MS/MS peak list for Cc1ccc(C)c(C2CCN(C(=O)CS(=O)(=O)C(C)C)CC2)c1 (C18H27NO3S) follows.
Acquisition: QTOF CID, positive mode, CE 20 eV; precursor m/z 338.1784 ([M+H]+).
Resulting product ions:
126.092 / 29 <C7H12NO+>; 178.054 / 20 <C6H12NO3S+>; 190.160 / 39 <C13H20N+>; 216.139 / 50 <C14H18NO+>; 228.043 / 23; 231.162 / 61 <C15H21NO+>; 232.101 / 78 <C10H18NO3S+>; 232.170 / 666 <C15H22NO+>; 278.121 / 43 <C15H20NO2S+>; 296.132 / 27 <C15H22NO3S+>; 338.179 / 999 <C18H28NO3S+>
CCS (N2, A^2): 186.4
